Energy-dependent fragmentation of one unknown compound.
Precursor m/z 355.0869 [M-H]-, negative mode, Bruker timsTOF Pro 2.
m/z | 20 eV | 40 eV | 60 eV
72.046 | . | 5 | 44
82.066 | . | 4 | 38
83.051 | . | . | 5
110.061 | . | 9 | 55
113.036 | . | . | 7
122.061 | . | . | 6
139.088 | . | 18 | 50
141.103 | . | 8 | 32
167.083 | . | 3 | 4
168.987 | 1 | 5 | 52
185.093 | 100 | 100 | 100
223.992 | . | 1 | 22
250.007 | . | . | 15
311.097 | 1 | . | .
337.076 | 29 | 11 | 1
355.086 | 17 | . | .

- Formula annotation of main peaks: 337.076 C16H15ClFN2O3-; 250.007 C12H6ClFNO2-; 223.992 C10H4ClFNO2-; 185.093 C8H13N2O3-; 168.987 C8H3ClFO-; 141.103 C7H13N2O-; 139.088 C7H11N2O-; 110.061 C6H8NO-
- Chemical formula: C16H18ClFN2O4
- Identity: (2S,5S)-1-[2-(4-chloro-3-fluorophenyl)acetyl]-5-(methylcarbamoyl)piperidine-2-carboxylic acid
- Molecular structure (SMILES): CNC(=O)C1CCC(C(=O)O)N(C(=O)Cc2ccc(Cl)c(F)c2)C1
